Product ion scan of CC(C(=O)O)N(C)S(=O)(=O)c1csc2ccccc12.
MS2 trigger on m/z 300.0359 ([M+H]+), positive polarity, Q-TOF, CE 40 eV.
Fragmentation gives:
89.0385 24
121.0098 25
133.0109 89 C8H5S+
135.0275 8 C8H7S+
149.0054 100
196.9724 27 C8H5O2S2+
Ion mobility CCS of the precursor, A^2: 157.9
